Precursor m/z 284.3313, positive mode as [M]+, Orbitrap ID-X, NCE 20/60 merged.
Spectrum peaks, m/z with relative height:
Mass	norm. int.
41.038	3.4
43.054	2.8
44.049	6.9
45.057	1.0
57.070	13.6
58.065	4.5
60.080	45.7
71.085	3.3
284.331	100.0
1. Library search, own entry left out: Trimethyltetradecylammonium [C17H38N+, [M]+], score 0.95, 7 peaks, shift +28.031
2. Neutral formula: C19H42N+
3. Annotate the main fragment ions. 60.080 C3H10N+; 58.065 C3H8N+; 57.070 C4H9+; 44.049 C2H6N+; 41.038 C3H5+
4. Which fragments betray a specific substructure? 60.080 = protonated trimethylamine, 58.065 = dimethyliminium, 57.070 = butyl cation
5. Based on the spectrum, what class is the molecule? Organic nitrogen compounds > Organonitrogen compounds > Quaternary ammonium salts
6. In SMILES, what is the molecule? C(CCCC)CCCCCCCCCCC[N+](C)(C)C
7. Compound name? cetrimonium
8. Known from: Streptomyces mobaraensis
